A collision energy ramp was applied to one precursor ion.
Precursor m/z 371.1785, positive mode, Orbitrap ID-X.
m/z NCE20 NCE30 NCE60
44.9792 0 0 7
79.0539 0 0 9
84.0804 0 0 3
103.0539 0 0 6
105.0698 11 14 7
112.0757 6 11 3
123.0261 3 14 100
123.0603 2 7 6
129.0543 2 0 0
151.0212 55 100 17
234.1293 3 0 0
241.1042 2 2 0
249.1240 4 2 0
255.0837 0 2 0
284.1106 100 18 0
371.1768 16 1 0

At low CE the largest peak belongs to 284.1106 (C17H18NOS+); by high CE, 123.0261 (C7H7S+) is largest.
adduct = [M+H]+
formula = C21H26N2O2S
smiles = c1ccc(C)cc1C(CNC(=O)c1sccc1C1CC1)N1CCOCC1
